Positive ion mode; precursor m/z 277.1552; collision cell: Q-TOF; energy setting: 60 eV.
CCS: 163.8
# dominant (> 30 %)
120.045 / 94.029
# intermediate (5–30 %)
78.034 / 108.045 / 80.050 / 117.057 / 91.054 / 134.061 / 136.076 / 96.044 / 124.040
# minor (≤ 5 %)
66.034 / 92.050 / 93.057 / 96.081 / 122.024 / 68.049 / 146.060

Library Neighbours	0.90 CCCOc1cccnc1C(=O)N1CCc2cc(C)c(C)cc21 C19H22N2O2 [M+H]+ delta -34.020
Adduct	[M+H]+
Candidate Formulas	C15H20N2O3 (+1.9 ppm), C13H22F2N2S (+2.7 ppm), C10H21ClN6O (+5.0 ppm), C15H23ClF2 (+8.3 ppm); 13 CHNOPSFCl formulas within 10 ppm
Formula	C15H20N2O3
Fragments	136.076 C8H10NO+, 134.061 C8H8NO+, 120.045 C7H6NO+, 117.057 C8H7N+, 108.045 C6H6NO+, 94.029 C5H4NO+, 80.050 C5H6N+, 78.034 C5H4N+
Smiles	CCCOc1cccnc1C(=O)N1CC(O)C2(CC2)C1
